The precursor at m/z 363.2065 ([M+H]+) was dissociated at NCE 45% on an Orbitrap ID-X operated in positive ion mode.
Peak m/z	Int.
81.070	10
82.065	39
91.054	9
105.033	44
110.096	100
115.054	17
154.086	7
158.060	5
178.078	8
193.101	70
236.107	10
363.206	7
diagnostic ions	91.054 = benzyl/tropylium
formula	C23H26N2O2
class	1-phenyltetrahydroisoquinolines
smiles	C1CC2CCN1CC2OC(=O)N1CCc2ccccc2C1c1ccccc1
name	Solifenacin
